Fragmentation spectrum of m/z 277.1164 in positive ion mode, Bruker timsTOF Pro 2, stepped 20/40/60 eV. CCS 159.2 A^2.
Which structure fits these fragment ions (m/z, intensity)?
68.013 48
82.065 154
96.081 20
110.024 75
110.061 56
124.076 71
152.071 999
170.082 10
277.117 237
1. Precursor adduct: [M+H]+
2. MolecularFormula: C12H15F3N2O2
3. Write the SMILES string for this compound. o1c(C(C)C)nc(C(=O)N2CC(C(F)(F)F)C2)c1C
